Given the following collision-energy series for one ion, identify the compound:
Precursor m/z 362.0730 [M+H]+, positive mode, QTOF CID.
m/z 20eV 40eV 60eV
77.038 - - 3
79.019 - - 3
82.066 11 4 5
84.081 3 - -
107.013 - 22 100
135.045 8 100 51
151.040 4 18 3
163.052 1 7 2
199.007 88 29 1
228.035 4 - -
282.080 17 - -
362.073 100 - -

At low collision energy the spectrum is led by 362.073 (C14H20NO6S2+); at high energy, 107.013 (C6H3O2+) takes over.
{"fragments": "282.080 C13H16NO4S+, 199.007 C8H7O4S+, 135.045 C8H7O2+, 107.013 C6H3O2+, 82.066 C5H8N+", "formula": "C14H19NO6S2", "smiles": "CS(=O)(=O)C1CCN(S(=O)(=O)c2ccc3c(c2)OCCO3)CC1"}
